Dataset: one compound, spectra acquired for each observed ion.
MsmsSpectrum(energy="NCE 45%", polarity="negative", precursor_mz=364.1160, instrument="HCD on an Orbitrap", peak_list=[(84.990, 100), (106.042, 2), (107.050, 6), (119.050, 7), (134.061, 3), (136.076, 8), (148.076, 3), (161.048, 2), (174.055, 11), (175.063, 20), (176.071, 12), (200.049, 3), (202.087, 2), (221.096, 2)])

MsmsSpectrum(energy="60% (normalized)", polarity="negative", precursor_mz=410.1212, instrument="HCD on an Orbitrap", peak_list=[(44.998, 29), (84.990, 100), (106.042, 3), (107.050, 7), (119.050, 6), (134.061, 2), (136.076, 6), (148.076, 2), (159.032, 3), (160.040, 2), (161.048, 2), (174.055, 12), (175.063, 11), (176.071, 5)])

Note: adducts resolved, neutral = 365.1233 from 364.1160 as [M-H]-; 365.1230 from 410.1212 as [M+HCOO]-.
FORMULA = C19H18F3NO3
FRAGMENTS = from the [M-H]- precursor, 176.071 C10H10NO2-, 175.063 C10H9NO2-, 174.055 C10H8NO2-, 136.076 C8H10NO-, 84.990 CF3O-
SMILES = CN(Cc1cccc(O)c1)C(=O)C1CC1c1ccccc1OC(F)(F)F
